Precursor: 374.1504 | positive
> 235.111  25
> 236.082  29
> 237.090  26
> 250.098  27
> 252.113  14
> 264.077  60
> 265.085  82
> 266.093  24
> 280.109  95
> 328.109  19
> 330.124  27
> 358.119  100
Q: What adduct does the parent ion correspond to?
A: [M+H]+
Q: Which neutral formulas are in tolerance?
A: C22H19N3O3 (+1.3 ppm), C15H29Cl2NO5 (+2.3 ppm), C14H29ClNO6P (+2.7 ppm), C14H23F4N3O2S (-4.3 ppm), C13H24N7O2PS (-5.0 ppm); 47 CHNOPSFCl formulas within 5 ppm
Q: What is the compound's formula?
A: C22H19N3O3
Q: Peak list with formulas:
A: 358.119 C21H16N3O3+, 280.109 C16H14N3O2+, 264.077 C15H10N3O2+
Q: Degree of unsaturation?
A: 15
Q: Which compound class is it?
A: Benzenoids > Benzene and substituted derivatives > Diphenylethers
Q: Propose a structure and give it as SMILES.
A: COc1cc2ncnc(Nc3ccc(Oc4ccccc4)cc3)c2cc1OC
Q: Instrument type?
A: Orbitrap ID-X
Q: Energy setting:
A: 60% (normalized)
